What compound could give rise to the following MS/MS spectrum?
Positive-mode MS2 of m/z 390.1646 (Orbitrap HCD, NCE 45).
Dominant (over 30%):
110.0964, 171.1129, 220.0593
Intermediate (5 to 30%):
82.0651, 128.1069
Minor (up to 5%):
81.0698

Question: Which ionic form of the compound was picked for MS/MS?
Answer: [M+H]+
Question: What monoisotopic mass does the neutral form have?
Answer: 389.1573
Question: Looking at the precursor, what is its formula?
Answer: C20H25FN3O2S+
Question: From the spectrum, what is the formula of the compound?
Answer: C20H24FN3O2S
Question: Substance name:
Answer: Ibiglustat
Question: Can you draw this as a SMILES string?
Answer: CC(C)(NC(=O)OC1CN2CCC1CC2)c1csc(-c2ccc(F)cc2)n1
